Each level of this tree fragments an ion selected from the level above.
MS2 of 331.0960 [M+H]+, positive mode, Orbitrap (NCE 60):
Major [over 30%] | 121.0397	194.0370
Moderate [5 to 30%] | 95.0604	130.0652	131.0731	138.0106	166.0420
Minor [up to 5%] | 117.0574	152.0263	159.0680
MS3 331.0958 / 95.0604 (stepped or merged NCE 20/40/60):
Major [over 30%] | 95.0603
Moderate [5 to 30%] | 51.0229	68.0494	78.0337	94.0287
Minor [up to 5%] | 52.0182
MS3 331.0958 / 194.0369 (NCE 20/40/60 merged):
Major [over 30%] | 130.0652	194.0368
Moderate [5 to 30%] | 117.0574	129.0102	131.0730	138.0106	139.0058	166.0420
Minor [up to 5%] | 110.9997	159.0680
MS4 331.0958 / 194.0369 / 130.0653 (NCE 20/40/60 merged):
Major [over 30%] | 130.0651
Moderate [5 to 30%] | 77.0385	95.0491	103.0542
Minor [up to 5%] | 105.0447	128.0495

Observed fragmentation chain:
C16H16ClN4O2+, minus C11H9ClN2O2 gives C5H7N2+
C16H16ClN4O2+, minus C6H7N3O gives C10H9ClNO+, minus CHClO gives C9H8N+
Identify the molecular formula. C16H15ClN4O2. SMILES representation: O=C(Nc1cccnc1)NC1CC(=O)N(c2ccc(Cl)cc2)C1.
